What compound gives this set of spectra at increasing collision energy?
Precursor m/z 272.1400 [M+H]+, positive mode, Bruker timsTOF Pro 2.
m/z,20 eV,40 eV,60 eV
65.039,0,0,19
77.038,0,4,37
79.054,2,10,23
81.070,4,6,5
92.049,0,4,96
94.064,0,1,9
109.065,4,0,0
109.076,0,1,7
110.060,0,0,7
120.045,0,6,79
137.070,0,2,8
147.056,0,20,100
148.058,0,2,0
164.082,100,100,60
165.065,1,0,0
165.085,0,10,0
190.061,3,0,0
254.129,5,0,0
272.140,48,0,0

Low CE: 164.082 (C8H10N3O+) most intense. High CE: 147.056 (C8H7N2O+) most intense.
Fragments	164.082 C8H10N3O+; 147.056 C8H7N2O+; 79.054 C6H7+; 65.039 C5H5+
Formula	C15H17N3O2
Smiles	C#CCCCCC(=O)Nc1ncnc2oc(C)c(C)c12
